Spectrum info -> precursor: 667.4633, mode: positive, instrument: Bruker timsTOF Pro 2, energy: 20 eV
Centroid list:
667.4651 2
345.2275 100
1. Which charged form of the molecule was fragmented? [2M+Na]+
2. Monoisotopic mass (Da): 322.2369
3. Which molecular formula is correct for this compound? C17H30N4O2
